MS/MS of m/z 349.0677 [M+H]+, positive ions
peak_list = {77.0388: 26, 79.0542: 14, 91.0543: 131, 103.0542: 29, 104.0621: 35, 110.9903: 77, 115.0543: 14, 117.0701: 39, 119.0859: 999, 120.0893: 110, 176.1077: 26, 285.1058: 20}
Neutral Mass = 348.0602
Formula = C16H16N2O3S2
Precursor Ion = C16H17N2O3S2+
Smiles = o1nc(CS(=O)(=O)Cc2cc(C)cc(C)c2)nc1-c1ccsc1
Instrument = Bruker timsTOF Pro 2
Collision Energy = 20/40/60 eV combined
Ccs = 169.3
